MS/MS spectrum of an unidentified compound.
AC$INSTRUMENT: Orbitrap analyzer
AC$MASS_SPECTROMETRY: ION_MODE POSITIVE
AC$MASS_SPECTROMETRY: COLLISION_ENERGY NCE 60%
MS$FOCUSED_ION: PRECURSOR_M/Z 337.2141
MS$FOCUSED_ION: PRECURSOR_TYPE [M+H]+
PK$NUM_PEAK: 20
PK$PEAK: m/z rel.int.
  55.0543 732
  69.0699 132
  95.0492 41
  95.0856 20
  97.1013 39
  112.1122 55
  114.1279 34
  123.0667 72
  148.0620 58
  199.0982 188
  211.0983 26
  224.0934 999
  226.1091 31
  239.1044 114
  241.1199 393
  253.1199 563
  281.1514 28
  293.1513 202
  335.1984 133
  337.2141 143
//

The [M+H]+ assignment implies a neutral mass of 337.2141 - 1.0073 = 336.2068 Da.
A 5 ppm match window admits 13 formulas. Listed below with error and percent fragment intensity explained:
C16H33O5P +0.8 ppm, 61%
C21H27F3 +1.0 ppm, 61%
C19H24N6 +1.7 ppm, 99%
C15H29FN2O5 +2.3 ppm, 96%
C11H28N8O2S +3.7 ppm, 61%
m/z 148.0620: C6H6N5+ (C19H24N6); unassigned (C15H29FN2O5).
Looks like C19H24N6 is the answer: fragments fit, +1.7 ppm, RDBE 11.
Proposed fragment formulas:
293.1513 C16H17N6+, loss of C3H8
253.1199 C13H13N6+, loss of C6H12
241.1199 C12H13N6+, loss of C7H12
224.0934 C12H10N5+, loss of C7H15N
199.0982 C11H11N4+, loss of C8H14N2
69.0699 C5H9+, loss of C14H16N6
55.0543 C4H7+, loss of C15H18N6
Assign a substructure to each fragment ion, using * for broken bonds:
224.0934 *c1nc(Nc2ccccc2)c2cnn(C)c2n1
69.0699 *C(C)CC(*)C
In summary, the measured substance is CC1CC(C)CN(c2nc(Nc3ccccc3)c3cnn(C)c3n2)C1, of composition C19H24N6.
